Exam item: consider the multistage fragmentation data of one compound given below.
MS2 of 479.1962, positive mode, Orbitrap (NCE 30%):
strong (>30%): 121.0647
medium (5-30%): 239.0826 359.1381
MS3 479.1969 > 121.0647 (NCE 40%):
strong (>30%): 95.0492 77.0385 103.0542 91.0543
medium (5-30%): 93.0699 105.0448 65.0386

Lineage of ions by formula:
C30H27N2O4+ -(C22H18N2O3)-> C8H9O+
adduct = [M+H]+
formula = C30H26N2O4
smiles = O=C1c2ccccc2C(=O)c2c(NCCc3ccc(O)cc3)ccc(NCCc3ccc(O)cc3)c21
